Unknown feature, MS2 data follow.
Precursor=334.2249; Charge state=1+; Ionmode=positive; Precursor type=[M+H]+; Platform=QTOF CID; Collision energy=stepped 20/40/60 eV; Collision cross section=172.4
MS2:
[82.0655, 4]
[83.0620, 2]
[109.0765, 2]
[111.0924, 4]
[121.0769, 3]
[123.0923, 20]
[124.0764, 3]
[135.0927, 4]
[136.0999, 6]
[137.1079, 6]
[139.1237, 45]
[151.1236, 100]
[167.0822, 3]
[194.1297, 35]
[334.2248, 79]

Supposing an [M+H]+ ion, M works out to 334.2249 - 1.0073 = 333.2176 Da.
12 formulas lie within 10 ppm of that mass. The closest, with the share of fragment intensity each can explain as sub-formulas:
C17H27N5O2 +3.4 ppm, 99%
C12H28ClN9 +6.0 ppm, 95%
C22H27N3 -8.6 ppm, 82%
Peak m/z 124.0764 is consistent with C7H10NO+, a subformula of C17H27N5O2 but not of C12H28ClN9.
Fragment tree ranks C17H27N5O2 first (+3.4 ppm, RDBE 7).
Main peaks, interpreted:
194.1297 C10H16N3O+, loss of C7H12N2O
151.1236 C9H15N2+, loss of C8H13N3O2
139.1237 C8H15N2+, loss of C9H13N3O2
137.1079 C8H13N2+, loss of C9H15N3O2
136.0999 C8H12N2+, loss of C9H16N3O2
135.0927 C8H11N2+, loss of C9H17N3O2
123.0923 C7H11N2+, loss of C10H17N3O2
Solution: 3-[(3,5-diethyl-1-methyl-1H-pyrazol-4-yl)methyl]-1-[1-(3,5-dimethyl-1,2-oxazol-4-yl)ethyl]urea (C17H27N5O2), SMILES CCc1nn(C)c(CC)c1CNC(=O)NC(C)c1c(C)noc1C.
